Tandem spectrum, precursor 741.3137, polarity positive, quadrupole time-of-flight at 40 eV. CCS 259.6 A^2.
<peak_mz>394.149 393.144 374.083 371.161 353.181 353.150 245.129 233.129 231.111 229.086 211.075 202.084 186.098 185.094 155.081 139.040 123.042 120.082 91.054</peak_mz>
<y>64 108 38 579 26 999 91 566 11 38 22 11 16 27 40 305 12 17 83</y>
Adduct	[2M+H]+
Formula	C20H22N2O5
Fragments	371.161 C20H23N2O5+; 353.150 C20H21N2O4+; 245.129 C14H17N2O2+; 233.129 C13H17N2O2+; 155.081 C7H11N2O2+; 139.040 C7H7O3+; 91.054 C7H7+
Diagnostic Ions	91.054 = benzyl/tropylium
Name	5-{[1-(1-benzyl-5-oxopyrrolidin-3-yl)-N-methylformamido]methyl}-2-methylfuran-3-carboxylic acid
Smiles	CN(Cc1cc(C(=O)O)c(C)o1)C(=O)C1CC(=O)N(Cc2ccccc2)C1
